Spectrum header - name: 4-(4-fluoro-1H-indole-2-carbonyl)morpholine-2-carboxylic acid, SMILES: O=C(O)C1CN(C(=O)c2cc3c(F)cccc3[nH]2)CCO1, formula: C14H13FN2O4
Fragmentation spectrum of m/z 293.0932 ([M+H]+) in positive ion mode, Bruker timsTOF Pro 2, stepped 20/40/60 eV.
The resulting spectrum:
BIG PEAKS (> 30 %): m/z 107.0295 162.0357
MID-SIZE PEAKS (5–30 %): m/z 86.0602 130.0504 132.0660 134.0408 293.0937
CCS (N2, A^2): 163.0
